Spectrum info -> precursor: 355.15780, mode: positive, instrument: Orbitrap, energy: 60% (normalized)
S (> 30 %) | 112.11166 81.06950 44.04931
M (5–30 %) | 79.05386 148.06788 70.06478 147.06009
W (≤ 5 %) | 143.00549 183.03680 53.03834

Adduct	[M+H]+
Formula	C18H24ClFN2O2
Fragments	148.06788 C10H9F+, 112.11166 C7H14N+, 81.06950 C6H9+, 79.05386 C6H7+, 44.04931 C2H6N+
Smiles	CN(CC1(O)CCCC1)C(=O)NC1CC(c2ccc(F)c(Cl)c2)C1
